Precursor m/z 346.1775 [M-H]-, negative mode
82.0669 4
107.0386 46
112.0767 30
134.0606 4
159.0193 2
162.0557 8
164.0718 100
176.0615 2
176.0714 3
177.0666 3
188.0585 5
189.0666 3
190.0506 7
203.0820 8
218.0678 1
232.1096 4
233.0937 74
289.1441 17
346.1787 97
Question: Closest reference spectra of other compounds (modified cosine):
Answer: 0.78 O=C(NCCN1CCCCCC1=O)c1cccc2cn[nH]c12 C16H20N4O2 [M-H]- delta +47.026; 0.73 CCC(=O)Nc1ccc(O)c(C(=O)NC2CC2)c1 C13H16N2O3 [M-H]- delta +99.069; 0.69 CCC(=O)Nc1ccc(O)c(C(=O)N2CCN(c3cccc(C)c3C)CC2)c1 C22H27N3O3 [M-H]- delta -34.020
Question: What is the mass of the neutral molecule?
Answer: 347.1845
Question: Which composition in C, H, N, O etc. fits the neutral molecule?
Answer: C18H25N3O4
Question: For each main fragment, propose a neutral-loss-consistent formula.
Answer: 233.0937 C12H13N2O3-, 164.0718 C9H10NO2-, 162.0557 C9H8NO2-, 112.0767 C6H10NO-, 107.0386 C6H5NO-
Question: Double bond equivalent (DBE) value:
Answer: 8
Question: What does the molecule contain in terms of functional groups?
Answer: amide, lactam, phenol, benzene ring
Question: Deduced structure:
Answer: CCC(=O)Nc1ccc(O)c(C(=O)NCCN2CCCCCC2=O)c1
Question: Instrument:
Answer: Bruker timsTOF Pro 2
Question: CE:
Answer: 40 eV
Question: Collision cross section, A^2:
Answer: 188.3
